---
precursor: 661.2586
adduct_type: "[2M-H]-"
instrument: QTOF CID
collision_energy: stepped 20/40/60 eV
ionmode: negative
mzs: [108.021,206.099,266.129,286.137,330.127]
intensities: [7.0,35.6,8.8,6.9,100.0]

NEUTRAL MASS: 331.1332
FORMULA: C17H18FN3O3
NAME: 2-{3-[1-(4-fluorophenyl)-2,2-dimethylcyclopropaneamido]-1H-pyrazol-1-yl}acetic acid
SMILES: CC1(C)CC1(C(=O)Nc1ccn(CC(=O)O)n1)c1ccc(F)cc1
